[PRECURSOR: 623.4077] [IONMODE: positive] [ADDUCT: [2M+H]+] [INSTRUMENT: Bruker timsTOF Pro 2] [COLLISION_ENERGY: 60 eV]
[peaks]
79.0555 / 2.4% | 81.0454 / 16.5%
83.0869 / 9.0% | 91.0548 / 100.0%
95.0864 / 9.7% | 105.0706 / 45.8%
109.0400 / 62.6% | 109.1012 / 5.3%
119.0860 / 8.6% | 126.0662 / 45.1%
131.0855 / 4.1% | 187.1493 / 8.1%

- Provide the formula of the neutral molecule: C19H25N3O
- Fragment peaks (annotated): 109.0400 C5H5N2O+, 105.0706 C8H9+, 91.0548 C7H7+
- Compound: N-(2-cyclohexyl-1-phenylethyl)-2-(1H-pyrazol-5-yl)acetamide
- Inferred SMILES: O=C(Cc1ccn[nH]1)NC(CC1CCCCC1)c1ccccc1
